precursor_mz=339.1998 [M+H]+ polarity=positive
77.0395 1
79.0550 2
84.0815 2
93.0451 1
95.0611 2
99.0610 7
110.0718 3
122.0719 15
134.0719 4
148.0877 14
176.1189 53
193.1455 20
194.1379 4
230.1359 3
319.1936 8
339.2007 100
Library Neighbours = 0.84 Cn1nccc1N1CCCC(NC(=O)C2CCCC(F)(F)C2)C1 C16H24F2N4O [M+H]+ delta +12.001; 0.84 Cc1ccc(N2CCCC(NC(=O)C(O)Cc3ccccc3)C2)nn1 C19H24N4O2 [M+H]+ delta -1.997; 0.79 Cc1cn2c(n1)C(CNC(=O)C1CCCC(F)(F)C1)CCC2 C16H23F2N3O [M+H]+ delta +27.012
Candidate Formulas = C12H22N10O2 (-0.6 ppm), C17H24F2N4O (+2.1 ppm), C11H26N6O6 (+3.4 ppm), C10H21F3N10 (+6.6 ppm); 29 CHNOPSFCl formulas within 10 ppm
Formula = C17H24F2N4O
Smiles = Cc1ccc(N2CCCC(NC(=O)C3CCCC(F)(F)C3)C2)nn1
Instrument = Bruker timsTOF Pro 2
Collision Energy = stepped 20/40/60 eV
Ccs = 176.2
